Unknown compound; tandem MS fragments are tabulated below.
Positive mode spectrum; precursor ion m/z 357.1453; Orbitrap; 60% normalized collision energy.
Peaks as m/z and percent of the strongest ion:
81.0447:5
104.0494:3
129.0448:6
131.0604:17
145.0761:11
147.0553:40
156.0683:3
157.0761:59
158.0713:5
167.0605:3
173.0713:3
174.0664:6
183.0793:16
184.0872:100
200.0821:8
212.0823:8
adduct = [M+H]+
formula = C20H16N6O
smiles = O=c1ccc(-c2ccncc2)nn1C1CN(c2cnc3ccccc3n2)C1
